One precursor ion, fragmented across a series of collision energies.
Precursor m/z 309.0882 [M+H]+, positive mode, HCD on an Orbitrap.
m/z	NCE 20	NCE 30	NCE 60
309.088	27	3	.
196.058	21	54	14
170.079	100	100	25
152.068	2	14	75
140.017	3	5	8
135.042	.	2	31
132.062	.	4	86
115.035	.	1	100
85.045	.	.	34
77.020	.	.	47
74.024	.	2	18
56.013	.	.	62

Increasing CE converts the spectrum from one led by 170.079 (C6H11F3NO+) to one led by 115.035 (C6H5F2+).
Provide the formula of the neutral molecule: C12H15F3N2O2S
SMILES: Cc1cscc1NC(=O)N1CCC(O)(C(F)(F)F)CC1
